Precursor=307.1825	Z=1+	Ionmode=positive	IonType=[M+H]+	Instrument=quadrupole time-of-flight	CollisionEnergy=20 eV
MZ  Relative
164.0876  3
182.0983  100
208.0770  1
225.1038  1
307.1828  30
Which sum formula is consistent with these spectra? C17H23FN2O2. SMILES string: O=C(NCCC1CCC1)N1CCOC(c2cccc(F)c2)C1.
